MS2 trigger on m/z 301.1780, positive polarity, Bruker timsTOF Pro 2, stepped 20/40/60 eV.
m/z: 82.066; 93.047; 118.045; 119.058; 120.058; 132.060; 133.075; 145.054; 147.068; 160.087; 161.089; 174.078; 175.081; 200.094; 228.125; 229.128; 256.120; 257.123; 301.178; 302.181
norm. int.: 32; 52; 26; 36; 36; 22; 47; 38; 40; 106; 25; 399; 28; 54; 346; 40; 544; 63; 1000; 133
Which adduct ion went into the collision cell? [M+H]+. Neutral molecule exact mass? 300.1699. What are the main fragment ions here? 256.120 C13H14N5O+; 228.125 C12H14N5+; 200.094 C10H10N5+; 174.078 C8H8N5+; 160.087 C9H10N3+; 147.068 C7H7N4+; 133.075 C8H9N2+; 120.058 C6H6N3+. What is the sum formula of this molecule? C15H20N6O. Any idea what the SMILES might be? CN(C)C(=O)C1CCN(c2cncc(-n3cccn3)n2)CC1.
